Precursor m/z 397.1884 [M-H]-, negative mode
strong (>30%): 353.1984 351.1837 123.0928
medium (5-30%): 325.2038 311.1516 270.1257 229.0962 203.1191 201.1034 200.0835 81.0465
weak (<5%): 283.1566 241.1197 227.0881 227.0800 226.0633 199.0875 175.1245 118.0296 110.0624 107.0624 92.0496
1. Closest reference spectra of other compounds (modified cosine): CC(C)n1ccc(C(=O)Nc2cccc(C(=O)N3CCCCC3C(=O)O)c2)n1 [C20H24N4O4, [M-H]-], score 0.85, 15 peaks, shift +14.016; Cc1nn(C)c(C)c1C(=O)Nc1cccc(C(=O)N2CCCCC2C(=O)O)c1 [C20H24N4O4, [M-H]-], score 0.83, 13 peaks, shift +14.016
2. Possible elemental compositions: C21H26N4O4 (+0.7 ppm), C15H32Cl2N6O2 (-1.8 ppm), C9H23F5N10O2 (+7.8 ppm); 86 CHNOPSFCl formulas within 10 ppm
3. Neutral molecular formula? C21H26N4O4
4. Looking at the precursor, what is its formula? C21H25N4O4-
5. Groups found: carboxylic acid, amide, benzene ring, piperidine, pyrazole
6. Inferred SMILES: C(=O)(c1cccc(NC(=O)c2cn(C(C)C)nc2C)c1)N1CCCCC1C(=O)O
7. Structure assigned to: 1-{3-[3-methyl-1-(propan-2-yl)-1H-pyrazole-4-amido]benzoyl}piperidine-2-carboxylic acid
8. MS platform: Bruker timsTOF Pro 2
9. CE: 40 eV
10. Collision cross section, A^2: 199.4
